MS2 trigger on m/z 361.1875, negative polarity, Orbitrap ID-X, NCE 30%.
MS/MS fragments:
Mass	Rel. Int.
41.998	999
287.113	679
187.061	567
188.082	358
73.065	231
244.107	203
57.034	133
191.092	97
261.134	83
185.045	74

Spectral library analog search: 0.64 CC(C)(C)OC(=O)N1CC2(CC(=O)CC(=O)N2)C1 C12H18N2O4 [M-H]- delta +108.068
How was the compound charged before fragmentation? [M-H]-
If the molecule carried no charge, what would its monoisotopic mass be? 362.1954
Elemental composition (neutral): C18H26N4O4
Predicted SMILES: CC(C)C(=O)Nc1ncccc1C(=O)NC1CN(C(=O)OC(C)(C)C)C1
